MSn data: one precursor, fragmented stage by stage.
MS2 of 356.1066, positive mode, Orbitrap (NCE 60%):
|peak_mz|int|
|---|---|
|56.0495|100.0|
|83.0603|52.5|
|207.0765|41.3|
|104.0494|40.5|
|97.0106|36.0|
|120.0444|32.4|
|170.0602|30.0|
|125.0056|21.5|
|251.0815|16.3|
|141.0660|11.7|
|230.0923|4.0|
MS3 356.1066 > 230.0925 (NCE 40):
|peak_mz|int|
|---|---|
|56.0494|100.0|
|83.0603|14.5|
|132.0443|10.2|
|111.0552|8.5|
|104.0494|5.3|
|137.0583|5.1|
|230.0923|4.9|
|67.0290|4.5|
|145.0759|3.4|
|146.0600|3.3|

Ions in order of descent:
C18H18N3O3S+ -(C6H6OS)-> C12H12N3O2+
1. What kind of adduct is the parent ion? [M+H]+
2. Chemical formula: C18H17N3O3S
3. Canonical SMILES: Cc1c(N2C(=O)CSC2c2ccco2)c(=O)n(-c2ccccc2)n1C
